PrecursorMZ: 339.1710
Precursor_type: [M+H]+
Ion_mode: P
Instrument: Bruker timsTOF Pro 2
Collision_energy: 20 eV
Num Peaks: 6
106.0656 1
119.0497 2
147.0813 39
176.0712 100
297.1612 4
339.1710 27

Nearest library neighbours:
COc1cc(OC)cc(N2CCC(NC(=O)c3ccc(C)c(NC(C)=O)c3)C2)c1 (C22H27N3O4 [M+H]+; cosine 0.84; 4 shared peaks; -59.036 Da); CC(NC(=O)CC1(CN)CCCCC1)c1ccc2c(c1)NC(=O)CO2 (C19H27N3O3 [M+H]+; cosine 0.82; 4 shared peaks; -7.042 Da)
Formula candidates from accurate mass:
C15H25F3N2OS (-0.7 ppm), C20H22N2O3 (+2.0 ppm), C20H22F4 (-6.0 ppm), C13H27FN4OS2 (+8.0 ppm); 46 CHNOPSFCl formulas within 10 ppm
Elemental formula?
C20H22N2O3
Major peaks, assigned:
297.1612 C18H21N2O2+; 176.0712 C10H10NO2+; 147.0813 C10H11O+
Structure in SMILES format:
CC(=O)NCc1cccc(C(=O)NCCc2ccc3c(c2)CCO3)c1
